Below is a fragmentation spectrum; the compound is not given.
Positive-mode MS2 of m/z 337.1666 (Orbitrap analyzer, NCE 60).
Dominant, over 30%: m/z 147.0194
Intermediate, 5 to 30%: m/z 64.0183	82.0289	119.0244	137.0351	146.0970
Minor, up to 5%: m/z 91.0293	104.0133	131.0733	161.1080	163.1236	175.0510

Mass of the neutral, [M+H]+ basis: 337.1666 - 1.0073 = 336.1593 Da
A 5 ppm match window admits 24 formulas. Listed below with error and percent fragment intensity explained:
C16H21FN4O3 -1.3 ppm, 100%
C10H22FN8O2P +1.7 ppm, 34%
C19H20N4O2 +2.1 ppm, 100%
C17H25N2O3P -2.8 ppm, 100%
C18H25ClN2O2 -3.4 ppm, 100%
Coverage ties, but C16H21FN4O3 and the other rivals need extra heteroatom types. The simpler C19H20N4O2 is right (+2.1 ppm; RDBE 12).
Major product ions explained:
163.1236 C10H15N2+, loss of C9H6N2O2
161.1080 C10H13N2+, loss of C9H8N2O2
147.0194 C7H3N2O2+, loss of C12H18N2
146.0970 C10H12N+, loss of C9H9N3O2
119.0244 C6H3N2O+, loss of C13H18N2O
82.0289 C4H4NO+, loss of C15H17N3O
64.0183 C4H2N+, loss of C15H19N3O2
Fragments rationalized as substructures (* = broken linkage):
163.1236 *N1CCC(c2ccccn2)CC1
161.1080 *N1CCC(c2ccccn2)CC1
147.0194 *C(=O)c1cnc2onc(*)c2c1
146.0970 *CCC(CC*)c1ccccn1
Structure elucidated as CCc1noc2ncc(C(=O)N3CCC(c4ccccn4)CC3)cc12; its formula is C19H20N4O2.
